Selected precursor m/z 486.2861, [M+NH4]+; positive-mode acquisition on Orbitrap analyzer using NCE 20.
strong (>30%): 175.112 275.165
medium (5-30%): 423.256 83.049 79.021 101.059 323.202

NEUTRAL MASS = 468.2512
FORMULA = C28H36O6
PRECURSOR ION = C28H40NO6+
NAME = clinofibrate
SMILES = CCC(C)(Oc1ccc(C2(c3ccc(OC(C)(CC)C(=O)O)cc3)CCCCC2)cc1)C(=O)O
